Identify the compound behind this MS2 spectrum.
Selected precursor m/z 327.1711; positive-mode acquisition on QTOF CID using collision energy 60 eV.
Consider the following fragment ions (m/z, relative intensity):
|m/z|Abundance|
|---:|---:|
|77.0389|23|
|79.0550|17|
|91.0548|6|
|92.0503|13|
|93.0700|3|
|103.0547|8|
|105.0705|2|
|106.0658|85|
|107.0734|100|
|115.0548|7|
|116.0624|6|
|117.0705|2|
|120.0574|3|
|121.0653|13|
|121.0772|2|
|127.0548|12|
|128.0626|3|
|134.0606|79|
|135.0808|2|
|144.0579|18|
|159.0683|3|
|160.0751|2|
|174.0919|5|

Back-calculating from [M+H]+, 327.1711 - 1.0073 yields a neutral mass of 326.1638 Da.
Within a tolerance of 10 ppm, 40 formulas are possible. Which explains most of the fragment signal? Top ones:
C19H22N2O3 +2.4 ppm, 99%
C13H23N6O2P +5.6 ppm, 100%
C12H19FN8O2 +7.1 ppm, 100%
C14H20F2N6O -8.7 ppm, 100%
C17H21F3N2O +9.9 ppm, 100%
Parsimony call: C19H22N2O3 (+2.4 ppm, RDBE 10) beats C13H23N6O2P, which covers the fragments equally but needs more heteroatom kinds.
Interpretation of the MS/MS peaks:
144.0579 C10H8O+, loss of C9H15N2O2
134.0606 C8H8NO+, loss of C11H15NO2
107.0734 C7H9N+, loss of C12H14NO3
106.0658 C7H8N+, loss of C12H15NO3
77.0389 C6H5+, loss of C13H18N2O3; phenyl
Interpreted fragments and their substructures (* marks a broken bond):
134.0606 *C(=O)Cc1ccc(C)nc1
107.0734 *Cc1ccc(C)nc1
106.0658 *Cc1ccc(C)nc1
77.0389 *c1cccc(*)c1
ID: COc1cccc(C2CC(O)CN2C(=O)Cc2ccc(C)nc2)c1  FORMULA: C19H22N2O3
Stereochemistry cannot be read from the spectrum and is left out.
